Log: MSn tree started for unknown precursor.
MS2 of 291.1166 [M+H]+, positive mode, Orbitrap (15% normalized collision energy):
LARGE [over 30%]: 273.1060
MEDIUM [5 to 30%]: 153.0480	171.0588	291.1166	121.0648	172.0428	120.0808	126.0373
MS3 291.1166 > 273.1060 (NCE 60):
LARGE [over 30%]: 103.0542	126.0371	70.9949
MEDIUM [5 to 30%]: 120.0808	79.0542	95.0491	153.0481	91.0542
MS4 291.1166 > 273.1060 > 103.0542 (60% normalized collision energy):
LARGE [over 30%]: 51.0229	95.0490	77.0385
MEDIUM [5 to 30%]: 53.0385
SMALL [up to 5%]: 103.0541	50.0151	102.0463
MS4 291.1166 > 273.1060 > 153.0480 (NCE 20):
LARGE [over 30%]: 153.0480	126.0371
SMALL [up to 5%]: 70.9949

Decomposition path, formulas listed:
C15H19N2O2S+ -(H2O)-> C15H17N2OS+ -(C7H10N2OS)-> C8H7+
C15H19N2O2S+ -(H2O)-> C15H17N2OS+ -(C8H8O)-> C7H9N2S+
- Anyone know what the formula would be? C15H18N2O2S
- Give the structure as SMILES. CCc1nc(CC(=O)NC(CO)c2ccccc2)cs1
